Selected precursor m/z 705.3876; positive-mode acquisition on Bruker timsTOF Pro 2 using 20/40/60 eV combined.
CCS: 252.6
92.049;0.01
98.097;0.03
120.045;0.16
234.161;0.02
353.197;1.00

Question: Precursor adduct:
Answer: [2M+H]+
Question: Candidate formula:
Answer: C20H24N4O2
Question: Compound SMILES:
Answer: Cc1ccncc1C(=O)NCCC1CCN(C(=O)c2cnccc2C)C1
